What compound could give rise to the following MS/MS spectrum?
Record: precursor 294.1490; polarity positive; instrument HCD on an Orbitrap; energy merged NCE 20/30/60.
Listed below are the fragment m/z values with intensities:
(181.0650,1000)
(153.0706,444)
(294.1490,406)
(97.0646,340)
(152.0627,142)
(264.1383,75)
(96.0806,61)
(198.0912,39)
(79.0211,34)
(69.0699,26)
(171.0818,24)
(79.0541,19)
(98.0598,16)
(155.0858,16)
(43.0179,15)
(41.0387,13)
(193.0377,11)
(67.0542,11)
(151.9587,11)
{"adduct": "[M+H-H2O]+", "neutral_mass": "311.1521", "precursor_ion": "C19H20NO2+", "fragments": "264.1383 C18H18NO+, 181.0650 C13H9O+, 153.0706 C12H9+, 152.0627 C12H8+, 97.0646 C6H9O+", "neutral_losses": "CH2O (formaldehyde) to 264.1383", "formula": "C19H21NO3", "rdbe": "10", "groups": "amide; alcohol; benzene ring", "smiles": "O=C(NCC1(O)CCOCC1)c1ccc(-c2ccccc2)cc1"}
